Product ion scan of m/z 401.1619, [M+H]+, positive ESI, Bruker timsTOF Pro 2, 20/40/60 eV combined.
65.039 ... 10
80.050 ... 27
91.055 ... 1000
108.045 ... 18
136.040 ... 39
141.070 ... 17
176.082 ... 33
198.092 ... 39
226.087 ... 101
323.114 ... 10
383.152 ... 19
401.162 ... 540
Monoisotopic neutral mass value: 400.1535
Formula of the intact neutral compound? C23H20N4O3
Assign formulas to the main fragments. 226.087 C14H12NO2+; 136.040 C7H6NO2+; 91.055 C7H7+
Signature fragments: 91.055 = benzyl/tropylium
Output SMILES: Cn1ccc(C(=O)N(Cc2ccccc2)Cc2nc3ccccc3c(=O)[nH]2)cc1=O
Compound: N-benzyl-1-methyl-2-oxo-N-[(4-oxo-3,4-dihydroquinazolin-2-yl)methyl]-1,2-dihydropyridine-4-carboxamide
